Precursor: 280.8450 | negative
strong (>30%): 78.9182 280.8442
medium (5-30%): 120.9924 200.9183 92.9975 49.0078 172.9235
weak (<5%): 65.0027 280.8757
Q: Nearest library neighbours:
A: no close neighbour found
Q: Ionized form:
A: [M-H]-
Q: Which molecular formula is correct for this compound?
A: C6H4Br2O3
Q: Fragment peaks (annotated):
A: 200.9183 C6H2BrO3-, 120.9924 C6HO3-, 78.9182 Br-
Q: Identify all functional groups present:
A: phenol; benzene ring; aryl bromide
Q: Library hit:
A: 2,4-dibromobenzene-1,3,5-triol
Q: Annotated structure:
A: Oc1cc(O)c(Br)c(O)c1Br
Q: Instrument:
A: Orbitrap ID-X
Q: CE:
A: stepped or merged NCE 20/45/60
